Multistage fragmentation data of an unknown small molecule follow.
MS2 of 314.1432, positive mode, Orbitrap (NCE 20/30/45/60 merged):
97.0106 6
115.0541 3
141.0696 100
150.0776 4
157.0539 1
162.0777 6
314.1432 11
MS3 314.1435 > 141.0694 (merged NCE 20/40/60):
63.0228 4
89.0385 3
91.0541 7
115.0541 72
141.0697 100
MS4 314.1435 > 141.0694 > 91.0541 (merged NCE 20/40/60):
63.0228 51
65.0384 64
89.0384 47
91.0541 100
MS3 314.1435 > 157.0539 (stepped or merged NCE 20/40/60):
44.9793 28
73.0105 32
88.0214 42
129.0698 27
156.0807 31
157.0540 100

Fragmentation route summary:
C16H20N5S+ -(C5H11N5S)-> C11H9+ -(C4H2)-> C7H7+
C16H20N5S+ -(C11H11N)-> C5H9N4S+
What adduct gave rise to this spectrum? [M+H]+. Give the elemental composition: C16H19N5S. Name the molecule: 3-[(1-methyl-1H-tetrazol-5-yl)sulfanyl]-N-(naphthalen-1-ylmethyl)propan-1-amine. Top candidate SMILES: c1ccc2c(CNCCCSc3nnnn3C)cccc2c1.
